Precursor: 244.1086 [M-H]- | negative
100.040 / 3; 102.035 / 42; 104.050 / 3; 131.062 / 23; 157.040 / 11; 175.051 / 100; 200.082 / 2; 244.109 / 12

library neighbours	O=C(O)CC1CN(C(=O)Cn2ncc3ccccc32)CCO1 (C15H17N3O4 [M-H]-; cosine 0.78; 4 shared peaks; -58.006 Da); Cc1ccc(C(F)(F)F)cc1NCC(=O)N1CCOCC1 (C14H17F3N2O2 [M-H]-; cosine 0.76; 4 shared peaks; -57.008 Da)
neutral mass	245.1164
candidate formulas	C13H15N3O2 (-2.2 ppm), C8H15F4N3O (+3.1 ppm), C11H20NO3P (-9.0 ppm), C12H20ClNO2 (-9.7 ppm); 11 CHNOPSFCl formulas within 10 ppm
formula	C13H15N3O2
name	4-{[2-(morpholin-4-yl)-2-oxoethyl]amino}benzonitrile
smiles	N#Cc1ccc(NCC(=O)N2CCOCC2)cc1
instrument	Bruker timsTOF Pro 2
collision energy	20 eV
ccs	156.3
